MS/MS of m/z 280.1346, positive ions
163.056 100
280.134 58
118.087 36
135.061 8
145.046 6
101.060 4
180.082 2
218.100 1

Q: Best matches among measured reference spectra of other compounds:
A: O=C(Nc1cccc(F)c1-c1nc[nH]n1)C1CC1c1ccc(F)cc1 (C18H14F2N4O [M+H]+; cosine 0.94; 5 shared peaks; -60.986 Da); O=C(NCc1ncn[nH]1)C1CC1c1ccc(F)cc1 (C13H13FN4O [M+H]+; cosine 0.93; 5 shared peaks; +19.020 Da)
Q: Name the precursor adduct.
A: [M+H]+
Q: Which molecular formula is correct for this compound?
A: C15H18FNO3
Q: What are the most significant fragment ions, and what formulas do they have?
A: 163.056 C10H8FO+; 135.061 C9H8F+; 118.087 C5H12NO2+
Q: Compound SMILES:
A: O=C(NCC1COCCO1)C1CC1c1cccc(F)c1
Q: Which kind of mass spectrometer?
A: Bruker timsTOF Pro 2
Q: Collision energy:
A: 20 eV
Q: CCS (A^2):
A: 168.3
